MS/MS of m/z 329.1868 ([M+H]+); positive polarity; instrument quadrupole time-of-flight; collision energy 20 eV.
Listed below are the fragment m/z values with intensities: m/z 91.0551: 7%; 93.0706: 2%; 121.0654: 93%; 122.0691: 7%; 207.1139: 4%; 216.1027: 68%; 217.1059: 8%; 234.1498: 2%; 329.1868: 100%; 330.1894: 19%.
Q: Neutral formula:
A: C19H24N2O3
Q: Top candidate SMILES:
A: COc1ccccc1CN1CC(OC)CC1COc1cccnc1
